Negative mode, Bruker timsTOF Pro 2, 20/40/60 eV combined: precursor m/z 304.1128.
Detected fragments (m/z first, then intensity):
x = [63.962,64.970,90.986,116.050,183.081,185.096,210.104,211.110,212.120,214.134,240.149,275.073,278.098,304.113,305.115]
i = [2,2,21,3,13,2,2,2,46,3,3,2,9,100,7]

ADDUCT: [M-H]-
NEUTRAL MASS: 305.1198
FORMULA: C15H19N3O2S
SMILES: CCC(c1ccccc1)c1nnc2n1CCS(=O)(=O)CC2
